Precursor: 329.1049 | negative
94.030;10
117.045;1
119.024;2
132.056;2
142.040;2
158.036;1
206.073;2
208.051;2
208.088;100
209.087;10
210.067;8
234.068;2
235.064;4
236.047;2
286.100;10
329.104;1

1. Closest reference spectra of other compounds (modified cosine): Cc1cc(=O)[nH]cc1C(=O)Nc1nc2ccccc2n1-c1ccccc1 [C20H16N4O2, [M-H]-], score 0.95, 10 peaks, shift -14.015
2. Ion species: [M-H]-
3. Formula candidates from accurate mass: C12H14N10S (-0.6 ppm), C14H17F3N4S (-1.3 ppm), C19H14N4O2 (+1.5 ppm), C16H15FN4O3 (-1.9 ppm), C14H20FN2O4P (-7.0 ppm); 66 CHNOPSFCl formulas within 10 ppm
4. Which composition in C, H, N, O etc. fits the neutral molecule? C19H14N4O2
5. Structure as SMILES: O=C(Nc1nc2ccccc2n1-c1ccccc1)c1ccc(O)nc1
6. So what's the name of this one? 6-hydroxy-N-(1-phenyl-1H-1,3-benzodiazol-2-yl)pyridine-3-carboxamide
7. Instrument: Bruker timsTOF Pro 2
8. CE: 40 eV
9. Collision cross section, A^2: 180.3
